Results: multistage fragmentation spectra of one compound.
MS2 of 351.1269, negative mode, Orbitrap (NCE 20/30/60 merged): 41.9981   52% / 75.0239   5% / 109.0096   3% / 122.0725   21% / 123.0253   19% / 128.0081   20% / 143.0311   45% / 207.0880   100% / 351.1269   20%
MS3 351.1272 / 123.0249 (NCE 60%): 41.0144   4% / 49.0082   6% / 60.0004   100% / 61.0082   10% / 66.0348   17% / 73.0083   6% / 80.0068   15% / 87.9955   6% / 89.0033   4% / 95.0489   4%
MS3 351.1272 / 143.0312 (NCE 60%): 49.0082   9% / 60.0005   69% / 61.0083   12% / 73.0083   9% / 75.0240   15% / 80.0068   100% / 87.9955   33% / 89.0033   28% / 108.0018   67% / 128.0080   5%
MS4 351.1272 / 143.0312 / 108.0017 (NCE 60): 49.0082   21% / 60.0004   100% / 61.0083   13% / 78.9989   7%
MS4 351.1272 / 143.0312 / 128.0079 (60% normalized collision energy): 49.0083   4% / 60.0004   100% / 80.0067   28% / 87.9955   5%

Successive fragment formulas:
C16H17F2N4O3-, minus C9H13FN4O2 gives C7H4FO-
C16H17F2N4O3-, minus C9H12N4O2 gives C7H5F2O-, minus CH4F gives C6HFO-
C16H17F2N4O3-, minus C9H12N4O2 gives C7H5F2O-, minus CH3 gives C6H2F2O-
Which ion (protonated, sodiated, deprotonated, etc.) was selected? [M-H]-
Which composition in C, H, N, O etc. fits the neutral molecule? C16H18F2N4O3
Compound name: 2,6-difluoro-3-methoxy-N-{[(2R,5S)-5-(3-methyl-1H-1,2,4-triazol-5-yl)oxolan-2-yl]methyl}benzamide
Structure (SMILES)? COc1ccc(F)c(C(=O)NCC2CCC(c3n[nH]c(C)n3)O2)c1F
